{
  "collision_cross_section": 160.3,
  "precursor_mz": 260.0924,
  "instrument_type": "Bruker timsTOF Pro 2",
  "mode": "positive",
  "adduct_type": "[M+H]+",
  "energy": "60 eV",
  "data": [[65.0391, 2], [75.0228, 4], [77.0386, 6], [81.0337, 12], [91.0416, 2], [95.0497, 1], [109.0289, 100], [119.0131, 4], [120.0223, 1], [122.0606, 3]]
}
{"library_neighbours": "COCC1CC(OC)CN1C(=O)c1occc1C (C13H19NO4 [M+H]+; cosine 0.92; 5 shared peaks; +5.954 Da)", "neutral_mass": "259.0845", "candidate_formulas": "C7H13N7O2S (-0.1 ppm), C14H13NO4 (+2.6 ppm), C12H10FN5O (-7.0 ppm), C6H18ClN5O2S (-7.1 ppm); 22 CHNOPSFCl formulas within 10 ppm", "formula": "C14H13NO4", "precursor_ion": "C14H14NO4+", "groups": "ester; amide; methoxy; benzene ring; furan", "smiles": "COC(=O)c1ccc(NC(=O)c2occc2C)cc1"}
